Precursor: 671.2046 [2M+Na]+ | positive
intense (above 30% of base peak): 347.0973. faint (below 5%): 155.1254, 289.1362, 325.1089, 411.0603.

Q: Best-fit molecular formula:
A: C16H15F3N2O2
Q: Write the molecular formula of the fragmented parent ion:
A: C32H30F6N4NaO4+
Q: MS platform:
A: Bruker timsTOF Pro 2
Q: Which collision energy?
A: 40 eV
Q: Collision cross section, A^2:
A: 246.8
